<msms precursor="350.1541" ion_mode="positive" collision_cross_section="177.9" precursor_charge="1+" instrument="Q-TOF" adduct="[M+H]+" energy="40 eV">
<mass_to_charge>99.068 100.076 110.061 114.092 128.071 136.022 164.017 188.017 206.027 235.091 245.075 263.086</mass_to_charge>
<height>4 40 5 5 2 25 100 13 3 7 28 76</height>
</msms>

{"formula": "C17H23N3O3S", "smiles": "CN(CCN1CCOCC1)C(=O)CC1Sc2ccccc2NC1=O"}
